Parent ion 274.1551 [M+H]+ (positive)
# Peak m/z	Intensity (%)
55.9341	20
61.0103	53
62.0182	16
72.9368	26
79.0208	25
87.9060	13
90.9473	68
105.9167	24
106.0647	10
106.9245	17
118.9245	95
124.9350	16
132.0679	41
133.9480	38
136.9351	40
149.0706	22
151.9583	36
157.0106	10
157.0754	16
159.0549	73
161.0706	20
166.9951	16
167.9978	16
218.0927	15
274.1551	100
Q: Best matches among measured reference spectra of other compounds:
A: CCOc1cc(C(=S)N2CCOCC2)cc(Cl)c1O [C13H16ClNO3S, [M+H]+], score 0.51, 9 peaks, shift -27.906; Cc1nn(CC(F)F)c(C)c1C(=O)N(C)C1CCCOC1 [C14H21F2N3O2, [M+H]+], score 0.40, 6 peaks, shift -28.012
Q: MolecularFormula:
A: C15H19N3O2
Q: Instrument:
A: Orbitrap ID-X
Q: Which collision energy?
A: 45% (normalized)
